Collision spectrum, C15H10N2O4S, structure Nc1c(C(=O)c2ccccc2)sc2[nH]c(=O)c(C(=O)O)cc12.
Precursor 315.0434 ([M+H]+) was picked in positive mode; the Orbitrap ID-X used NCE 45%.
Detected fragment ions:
strong (>30%): 268.0307 [C14H8N2O2S+] 240.0356 [C13H8N2OS+] 236.9968 [C9H5N2O4S+] 218.9863 [C9H3N2O3S+] 105.0334 [C7H5O+] 79.0211
medium (5-30%): 315.0440 [C15H11N2O4S+] 297.0336 [C15H9N2O3S+] 283.0182 269.0386 [C14H9N2O2S+] 162.9961 [C7H3N2OS+] 107.0854
